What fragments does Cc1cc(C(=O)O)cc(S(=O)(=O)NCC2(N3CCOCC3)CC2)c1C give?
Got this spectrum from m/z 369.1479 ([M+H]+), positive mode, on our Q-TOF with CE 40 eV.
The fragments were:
moz 112.076; rel 100; id C6H10NO+
moz 140.108; rel 65; id C8H14NO+
moz 100.076; rel 7; id C5H10NO+
moz 84.081; rel 5; id C5H10N+
Collision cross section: 184.0
